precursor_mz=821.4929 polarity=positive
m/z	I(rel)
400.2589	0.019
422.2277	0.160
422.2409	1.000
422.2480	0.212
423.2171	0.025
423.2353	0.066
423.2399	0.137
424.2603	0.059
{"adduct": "[2M+Na]+", "formula": "C23H33N3O3", "precursor_ion": "C46H66N6NaO6+", "instrument": "Bruker timsTOF Pro 2", "collision_energy": "40 eV", "ccs": "284.9"}
